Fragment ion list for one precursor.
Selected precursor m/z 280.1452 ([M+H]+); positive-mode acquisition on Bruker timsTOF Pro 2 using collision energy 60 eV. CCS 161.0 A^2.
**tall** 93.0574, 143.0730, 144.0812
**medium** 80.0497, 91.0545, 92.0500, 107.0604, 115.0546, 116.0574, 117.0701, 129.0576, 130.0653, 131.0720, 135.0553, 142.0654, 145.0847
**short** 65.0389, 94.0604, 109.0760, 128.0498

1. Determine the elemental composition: C17H17N3O
2. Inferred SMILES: Cc1cccc2c(CC(=O)NCc3cccnc3)c[nH]c12
